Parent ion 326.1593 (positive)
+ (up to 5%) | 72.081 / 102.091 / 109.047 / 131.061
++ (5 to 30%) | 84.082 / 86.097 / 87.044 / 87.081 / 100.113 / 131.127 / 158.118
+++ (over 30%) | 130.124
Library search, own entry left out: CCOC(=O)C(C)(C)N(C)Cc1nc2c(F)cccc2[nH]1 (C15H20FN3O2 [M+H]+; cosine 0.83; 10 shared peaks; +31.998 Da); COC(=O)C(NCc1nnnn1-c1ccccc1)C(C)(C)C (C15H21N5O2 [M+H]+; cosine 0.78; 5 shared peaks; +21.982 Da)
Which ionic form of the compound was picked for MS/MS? [M+Na]+
What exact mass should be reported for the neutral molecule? 303.1695
Formulas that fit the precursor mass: C15H21N5O2 (+1.8 ppm), C12H25ClF3N3 (+3.9 ppm), C14H26ClN3O2 (-4.2 ppm), C9H23F2N5O4 (-5.7 ppm), C13H20F3N5 (+9.9 ppm); 14 CHNOPSFCl formulas within 10 ppm
What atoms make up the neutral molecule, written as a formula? C15H21N5O2
MS2 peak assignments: 158.118 C8H16NO2+; 130.124 C7H16NO+; 100.113 C6H14N+; 87.081 C5H11O+; 87.044 C4H7O2+; 86.097 C5H12N+; 84.082 C5H10N+; 72.081 C4H10N+
SMILES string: CCOC(=O)C(C)(C)N(C)Cc1nnnn1-c1ccccc1
Molecule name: ethyl 2-methyl-2-{methyl[(1-phenyl-1H-1,2,3,4-tetrazol-5-yl)methyl]amino}propanoate
Instrument: Bruker timsTOF Pro 2
Energy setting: 40 eV
CCS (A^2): 179.9
